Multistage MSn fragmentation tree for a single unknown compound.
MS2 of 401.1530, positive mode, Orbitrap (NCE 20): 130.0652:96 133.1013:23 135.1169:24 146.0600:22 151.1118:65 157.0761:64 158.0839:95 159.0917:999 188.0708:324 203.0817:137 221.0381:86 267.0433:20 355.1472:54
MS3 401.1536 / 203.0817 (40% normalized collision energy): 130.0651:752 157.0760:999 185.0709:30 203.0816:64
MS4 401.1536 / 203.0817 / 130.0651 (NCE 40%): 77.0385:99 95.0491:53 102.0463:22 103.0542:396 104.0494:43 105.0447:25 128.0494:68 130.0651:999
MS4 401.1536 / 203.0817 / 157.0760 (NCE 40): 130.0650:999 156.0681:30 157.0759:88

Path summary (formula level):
C21H25N2O4S+, minus C10H14O2S gives C11H11N2O2+, minus C2H3NO2 gives C9H8N+
C21H25N2O4S+, minus C10H14O2S gives C11H11N2O2+, minus CH2O2 gives C10H9N2+
- By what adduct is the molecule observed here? [M+H]+
- What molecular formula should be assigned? C21H24N2O4S
- Suggested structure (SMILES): Cc1cc(C)c(C)c(S(=O)(=O)NC(Cc2c[nH]c3ccccc23)C(=O)O)c1C
